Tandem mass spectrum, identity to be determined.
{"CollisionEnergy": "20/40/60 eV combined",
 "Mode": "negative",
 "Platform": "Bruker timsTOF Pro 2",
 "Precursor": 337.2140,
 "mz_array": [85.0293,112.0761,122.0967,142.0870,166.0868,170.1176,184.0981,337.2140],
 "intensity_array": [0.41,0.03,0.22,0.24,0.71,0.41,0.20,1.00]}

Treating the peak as [M-H]- leaves a neutral of 337.2140 + 1.0073 = 338.2213 Da.
The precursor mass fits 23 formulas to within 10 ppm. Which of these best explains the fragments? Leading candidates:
C11H30N8O2S +0.1 ppm, 68%
C18H30N2O4 +2.1 ppm, 100%
C16H27FN6O -5.2 ppm, 82%
Going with C18H30N2O4 here - most fragments fit it, +2.1 ppm off, RDBE 5.
Annotated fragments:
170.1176 C9H16NO2-, loss of C9H13NO2
166.0868 C9H12NO2-, loss of C9H17NO2
142.0870 C7H12NO2-, loss of C11H17NO2
122.0967 C8H12N-, loss of C10H17NO4
85.0293 C4H5O2-, loss of C14H24N2O2
Compound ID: N-(1-{7,7-dimethyl-2,6-dioxa-9-azaspiro[4.5]decane-9-carbonyl}cyclohexyl)acetamide; molecular formula C18H30N2O4; SMILES CC(=O)NC1(C(=O)N2CC(C)(C)OC3(CCOC3)C2)CCCCC1
Stereochemistry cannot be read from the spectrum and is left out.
